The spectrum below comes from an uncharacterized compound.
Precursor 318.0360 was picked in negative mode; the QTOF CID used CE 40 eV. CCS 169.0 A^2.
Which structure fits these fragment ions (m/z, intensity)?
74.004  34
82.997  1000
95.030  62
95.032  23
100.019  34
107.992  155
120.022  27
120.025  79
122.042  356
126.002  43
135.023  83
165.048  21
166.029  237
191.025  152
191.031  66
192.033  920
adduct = [M-H]-
formula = C14H10FN3O3S
smiles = NC(=O)C(c1ccc(F)cc1)n1nc(-c2cccs2)oc1=O
